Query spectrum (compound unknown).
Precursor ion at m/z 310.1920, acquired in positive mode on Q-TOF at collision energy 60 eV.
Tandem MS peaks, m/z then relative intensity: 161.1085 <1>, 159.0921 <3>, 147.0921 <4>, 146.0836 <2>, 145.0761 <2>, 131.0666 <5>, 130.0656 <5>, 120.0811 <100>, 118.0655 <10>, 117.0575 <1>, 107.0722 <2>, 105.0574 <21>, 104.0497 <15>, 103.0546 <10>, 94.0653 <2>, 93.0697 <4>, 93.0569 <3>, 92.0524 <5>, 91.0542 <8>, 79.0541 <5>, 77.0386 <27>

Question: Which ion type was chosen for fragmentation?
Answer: [M+NH4]+
Question: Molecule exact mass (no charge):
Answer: 292.1587
Question: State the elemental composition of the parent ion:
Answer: C16H25FN3O2+
Question: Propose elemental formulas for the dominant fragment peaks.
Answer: 120.0811 C8H10N+, 105.0574 C7H7N+, 77.0386 C6H5+
Question: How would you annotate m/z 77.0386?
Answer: C6H5+
Question: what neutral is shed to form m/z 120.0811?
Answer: C8H15FN2O2
Question: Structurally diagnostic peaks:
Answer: 91.0542 = benzyl/tropylium; 77.0386 = phenyl
Question: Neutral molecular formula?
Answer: C16H21FN2O2
Question: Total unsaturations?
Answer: 7
Question: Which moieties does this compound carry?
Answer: amide; secondary amine; benzene ring; piperidine; morpholine; aryl fluoride
Question: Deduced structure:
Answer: O=C(C1CCCNC1)N1CCOC(c2ccccc2F)C1
